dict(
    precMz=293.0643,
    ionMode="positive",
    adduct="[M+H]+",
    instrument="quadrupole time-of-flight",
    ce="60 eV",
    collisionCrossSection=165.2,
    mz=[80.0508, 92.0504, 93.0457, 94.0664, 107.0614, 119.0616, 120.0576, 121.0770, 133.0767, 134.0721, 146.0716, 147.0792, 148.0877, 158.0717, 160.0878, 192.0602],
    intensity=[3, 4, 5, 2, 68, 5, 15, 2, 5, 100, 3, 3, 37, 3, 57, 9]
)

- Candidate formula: C11H12N6S2
- What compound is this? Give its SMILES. Cc1cc(C)n2cc(CSc3nnc(N)s3)nc2n1
